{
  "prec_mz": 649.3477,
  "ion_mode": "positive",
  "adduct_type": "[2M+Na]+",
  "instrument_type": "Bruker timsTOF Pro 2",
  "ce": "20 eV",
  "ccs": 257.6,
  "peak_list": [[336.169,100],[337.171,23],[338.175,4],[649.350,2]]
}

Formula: C18H23N3O2
Rdbe: 9
